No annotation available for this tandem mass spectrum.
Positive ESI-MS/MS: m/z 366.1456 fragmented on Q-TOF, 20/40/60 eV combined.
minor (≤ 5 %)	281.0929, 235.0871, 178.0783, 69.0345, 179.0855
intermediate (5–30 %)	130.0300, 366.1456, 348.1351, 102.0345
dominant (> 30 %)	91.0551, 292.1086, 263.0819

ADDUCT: [M+H]+
FORMULA: C20H19N3O4
SMILES: CC(CNC(=O)c1nn(Cc2ccccc2)c(=O)c2ccccc12)C(=O)O
